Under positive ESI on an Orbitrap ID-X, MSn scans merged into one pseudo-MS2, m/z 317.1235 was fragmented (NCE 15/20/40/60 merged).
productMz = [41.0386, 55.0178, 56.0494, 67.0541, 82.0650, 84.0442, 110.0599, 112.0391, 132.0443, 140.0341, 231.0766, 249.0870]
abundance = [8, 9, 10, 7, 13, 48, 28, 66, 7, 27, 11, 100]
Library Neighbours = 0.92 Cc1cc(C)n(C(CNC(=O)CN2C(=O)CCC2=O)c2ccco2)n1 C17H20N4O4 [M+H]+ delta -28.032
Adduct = [M+H]+
Candidate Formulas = C12H22F2O5S (+2.0 ppm), C15H19ClF2N2O (+2.6 ppm), C15H16N4O4 (-2.9 ppm); 23 CHNOPSFCl formulas within 5 ppm
Formula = C15H16N4O4
Fragments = 249.0870 C12H13N2O4+, 231.0766 C12H11N2O3+, 140.0341 C6H6NO3+, 112.0391 C5H6NO2+, 110.0599 C6H8NO+, 84.0442 C4H6NO+, 82.0650 C5H8N+, 56.0494 C3H6N+
Smiles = c1cnn(C(CNC(=O)CN2C(=O)CCC2=O)c2ccco2)c1
